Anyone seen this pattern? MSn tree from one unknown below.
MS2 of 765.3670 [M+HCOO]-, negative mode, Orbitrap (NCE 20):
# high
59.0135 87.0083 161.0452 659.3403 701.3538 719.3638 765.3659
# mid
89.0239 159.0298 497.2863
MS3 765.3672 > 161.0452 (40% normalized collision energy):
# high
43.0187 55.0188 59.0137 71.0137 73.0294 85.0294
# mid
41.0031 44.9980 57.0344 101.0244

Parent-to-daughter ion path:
C39H57O15- -(C33H48O10)-> C6H9O5-
{"formula": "C38H56O13", "np_class": "Terpenoids / Triterpenoids / Cucurbitane triterpenoids", "smiles": "CC(=O)OC(C)(C)C=CC(=O)C(C)(O)C1C(O)CC2(C)C3CC=C4C(CC(OC5OC(CO)C(O)C(O)C5O)C(=O)C4(C)C)C3(C)C(=O)CC12C", "name": "Arvenin I", "main_family": "Cucurbitaceae"}
